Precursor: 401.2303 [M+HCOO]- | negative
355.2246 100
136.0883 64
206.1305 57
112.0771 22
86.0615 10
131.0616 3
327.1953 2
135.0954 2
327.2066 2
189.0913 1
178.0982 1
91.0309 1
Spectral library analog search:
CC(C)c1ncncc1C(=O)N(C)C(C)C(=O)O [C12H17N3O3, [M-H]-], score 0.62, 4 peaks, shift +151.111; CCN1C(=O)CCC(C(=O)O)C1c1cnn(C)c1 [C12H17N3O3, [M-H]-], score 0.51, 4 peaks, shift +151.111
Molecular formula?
C19H28N6O
Which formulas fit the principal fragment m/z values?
355.2246 C19H27N6O-, 206.1305 C11H16N3O-, 136.0883 C7H10N3-
Which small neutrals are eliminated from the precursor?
CH2O2 (formic acid from the adduct) to 355.2246
Does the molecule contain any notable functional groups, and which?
lactam, pyrazole, pyrimidine
Any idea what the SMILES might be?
n1cc(C2C(CNc3cc(C)nc(CC)n3)CCC(=O)N2CC)cn1C
Which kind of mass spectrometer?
Bruker timsTOF Pro 2
Which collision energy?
40 eV
CCS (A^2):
201.8
